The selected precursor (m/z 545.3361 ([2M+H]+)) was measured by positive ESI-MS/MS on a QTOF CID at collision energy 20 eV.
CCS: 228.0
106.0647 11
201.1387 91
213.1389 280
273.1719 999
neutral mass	272.1637
formula	C15H20N4O
fragments	273.1719 C15H21N4O+; 213.1389 C14H17N2+; 201.1387 C13H17N2+
smiles	N#CC1CCCC(Nc2ccc(CNC(N)=O)cc2)C1
